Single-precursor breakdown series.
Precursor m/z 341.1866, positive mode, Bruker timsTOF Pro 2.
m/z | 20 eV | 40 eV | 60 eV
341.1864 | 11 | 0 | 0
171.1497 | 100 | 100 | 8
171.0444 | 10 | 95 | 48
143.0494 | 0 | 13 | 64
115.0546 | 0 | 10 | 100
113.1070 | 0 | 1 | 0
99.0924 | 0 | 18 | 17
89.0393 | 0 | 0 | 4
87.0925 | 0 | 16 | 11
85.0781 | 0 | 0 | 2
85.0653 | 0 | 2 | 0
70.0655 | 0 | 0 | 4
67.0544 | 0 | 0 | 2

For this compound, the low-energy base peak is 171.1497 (C9H19N2O+) and the high-energy base peak is 115.0546 (C9H7+).
How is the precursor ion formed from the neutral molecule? [M+H]+. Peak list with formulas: 171.1497 C9H19N2O+, 171.0444 C11H7O2+, 143.0494 C10H7O+, 115.0546 C9H7+, 99.0924 C5H11N2+, 87.0925 C4H11N2+. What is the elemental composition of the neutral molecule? C20H24N2O3. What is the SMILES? O=C(c1ccc2ccccc2c1O)N1CCN(C2CCOCC2)CC1.
